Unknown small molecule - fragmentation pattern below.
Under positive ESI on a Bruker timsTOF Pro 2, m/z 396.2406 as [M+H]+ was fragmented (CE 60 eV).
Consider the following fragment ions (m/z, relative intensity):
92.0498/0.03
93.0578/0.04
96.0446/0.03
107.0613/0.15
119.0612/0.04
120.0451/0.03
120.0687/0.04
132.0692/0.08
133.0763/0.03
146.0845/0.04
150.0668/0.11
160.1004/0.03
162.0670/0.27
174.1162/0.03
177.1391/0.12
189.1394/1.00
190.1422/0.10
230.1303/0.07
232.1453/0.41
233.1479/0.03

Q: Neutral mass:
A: 395.2321
Q: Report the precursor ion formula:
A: C22H30N5O2+
Q: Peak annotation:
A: 232.1453 C13H18N3O+; 189.1394 C12H17N2+; 177.1391 C11H17N2+; 162.0670 C8H8N3O+; 107.0613 C6H7N2+
Q: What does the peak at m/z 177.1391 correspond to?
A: C11H17N2+
Q: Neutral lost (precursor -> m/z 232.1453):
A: C9H12N2O
Q: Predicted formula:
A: C22H29N5O2
Q: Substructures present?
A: aniline nitrogen; urea; pyridine; pyrrolidine
Q: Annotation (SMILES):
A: O=C(NCc1ccc(N2CCCCCC2)nc1)N1CCC(Oc2cccnc2)C1
